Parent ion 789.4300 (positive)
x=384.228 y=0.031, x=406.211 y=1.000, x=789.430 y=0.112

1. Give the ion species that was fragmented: [2M+Na]+
2. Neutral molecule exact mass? 383.2209
3. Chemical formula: C22H29N3O3
4. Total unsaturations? 10
5. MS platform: Bruker timsTOF Pro 2
6. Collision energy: 20 eV
7. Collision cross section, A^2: 278.4
